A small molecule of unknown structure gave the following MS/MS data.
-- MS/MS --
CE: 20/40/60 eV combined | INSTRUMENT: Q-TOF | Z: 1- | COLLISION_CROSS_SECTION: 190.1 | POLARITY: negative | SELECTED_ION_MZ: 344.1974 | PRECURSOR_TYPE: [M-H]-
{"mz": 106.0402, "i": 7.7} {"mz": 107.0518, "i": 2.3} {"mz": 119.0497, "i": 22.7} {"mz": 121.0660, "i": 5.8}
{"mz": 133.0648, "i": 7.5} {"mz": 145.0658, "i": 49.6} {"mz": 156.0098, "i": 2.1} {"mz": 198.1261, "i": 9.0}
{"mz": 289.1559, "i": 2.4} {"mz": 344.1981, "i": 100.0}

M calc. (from [M-H]-): 344.1974 + 1.0073 = 345.2047 Da
Filtering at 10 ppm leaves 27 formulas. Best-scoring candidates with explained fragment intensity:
C17H29F2N3S -1.0 ppm, 98%
C13H28N7O2P +1.4 ppm, 98%
C19H27N3O3 -1.6 ppm, 100%
C12H27N9OS -3.6 ppm, 100%
Coverage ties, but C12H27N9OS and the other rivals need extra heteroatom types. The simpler C19H27N3O3 is right (-1.6 ppm; RDBE 8).
Assigned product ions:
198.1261 C9H16N3O2-, loss of C10H10O
145.0658 C10H9O-, loss of C9H17N3O2
133.0648 C9H9O-, loss of C10H17N3O2
121.0660 C8H9O-, loss of C11H17N3O2
119.0497 C8H7O-, loss of C11H19N3O2
So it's CC(NC(=O)C1CCN(C(=O)N(C)C)CC1)C1COc2ccccc21, which fits C19H27N3O3.
